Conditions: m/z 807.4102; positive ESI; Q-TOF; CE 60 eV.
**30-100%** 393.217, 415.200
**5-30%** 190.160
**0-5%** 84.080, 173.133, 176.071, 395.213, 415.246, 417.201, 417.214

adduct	[2M+Na]+
formula	C24H28N2O3
fragments	415.200 C24H28N2NaO3+; 190.160 C13H20N+
groups	amide, carbamate, benzene ring, piperidine
smiles	CCc1ccc(C2CCCN(C(=O)Cc3ccc(N4CCOC4=O)cc3)C2)cc1
name	3-(4-{2-[3-(4-ethylphenyl)piperidin-1-yl]-2-oxoethyl}phenyl)-1,3-oxazolidin-2-one
